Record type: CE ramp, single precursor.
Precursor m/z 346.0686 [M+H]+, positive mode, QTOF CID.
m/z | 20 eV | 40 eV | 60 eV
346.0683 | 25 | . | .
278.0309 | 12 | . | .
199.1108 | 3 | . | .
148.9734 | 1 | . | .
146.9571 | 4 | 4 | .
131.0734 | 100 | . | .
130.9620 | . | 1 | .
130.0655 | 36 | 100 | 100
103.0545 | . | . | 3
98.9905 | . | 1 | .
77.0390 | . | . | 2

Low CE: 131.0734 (C9H9N+) most intense. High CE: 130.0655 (C9H8N+) most intense.
{"fragments": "278.0309 C13H12NO2S2+; 131.0734 C9H9N+; 130.0655 C9H8N+", "formula": "C16H15N3O2S2", "smiles": "O=S(=O)(c1cccs1)N1CC(n2cccn2)Cc2ccccc21", "name": "3-(1H-pyrazol-1-yl)-1-(thiophene-2-sulfonyl)-1,2,3,4-tetrahydroquinoline"}
